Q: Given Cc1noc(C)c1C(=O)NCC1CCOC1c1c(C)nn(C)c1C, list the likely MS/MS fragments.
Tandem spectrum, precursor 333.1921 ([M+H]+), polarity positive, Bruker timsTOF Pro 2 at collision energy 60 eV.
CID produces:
82.030/100 82.066/8 83.050/89 94.066/8 108.082/10 109.077/24 111.092/54 123.092/37 124.040/46 135.092/39 147.092/11 149.109/25 151.123/22 163.124/12 165.139/7 181.134/13
Collision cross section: 178.7
